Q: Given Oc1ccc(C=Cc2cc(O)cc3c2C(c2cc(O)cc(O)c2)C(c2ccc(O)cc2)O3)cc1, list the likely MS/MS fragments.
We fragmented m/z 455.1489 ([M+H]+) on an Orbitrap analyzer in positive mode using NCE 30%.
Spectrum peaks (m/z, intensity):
high [> 30 %]: 107.0489 199.0755 215.0706
mid [5–30 %]: 123.0433 227.0705 239.0703 251.0711 255.0652 332.1060 343.0975 349.1077 361.1079
